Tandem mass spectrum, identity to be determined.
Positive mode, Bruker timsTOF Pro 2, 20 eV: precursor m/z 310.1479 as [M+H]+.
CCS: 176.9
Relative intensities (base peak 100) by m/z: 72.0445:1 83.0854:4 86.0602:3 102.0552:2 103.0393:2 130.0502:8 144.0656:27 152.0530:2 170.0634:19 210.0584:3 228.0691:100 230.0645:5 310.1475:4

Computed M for [M+H]+: 310.1479 - 1.0073 = 309.1406
10 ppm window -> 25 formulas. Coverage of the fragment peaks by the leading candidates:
C16H23NO3S +2.5 ppm, 97%
C14H25F2NS2 +3.2 ppm, 79%
C10H24N5O2PS +5.8 ppm, 78%
C13H21F2NO5 +6.0 ppm, 85%
Going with C16H23NO3S here - most fragments fit it, +2.5 ppm off, RDBE 6.
Assign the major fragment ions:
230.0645 C13H12NOS+, loss of C3H12O2
228.0691 C10H14NO3S+, loss of C6H10
170.0634 C8H12NOS+, loss of C8H12O2
144.0656 C6H10NO3+, loss of C10H14S
130.0502 C5H8NO3+, loss of C11H16S
Here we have 2-(cyclohexyloxy)-1-[2-(thiophen-2-yl)morpholin-4-yl]ethan-1-one, C16H23NO3S, whose SMILES is O=C(COC1CCCCC1)N1CCOC(c2cccs2)C1.
